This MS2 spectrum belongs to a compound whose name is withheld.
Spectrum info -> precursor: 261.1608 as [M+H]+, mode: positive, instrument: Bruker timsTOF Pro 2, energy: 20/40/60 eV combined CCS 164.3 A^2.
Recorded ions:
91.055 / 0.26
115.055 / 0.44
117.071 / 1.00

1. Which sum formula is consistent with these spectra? C15H20N2O2
2. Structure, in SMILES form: CC1OCCN(CC=Cc2ccccc2)C1C(N)=O
3. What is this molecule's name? (2R,3S)-2-methyl-4-(3-phenylprop-2-en-1-yl)morpholine-3-carboxamide
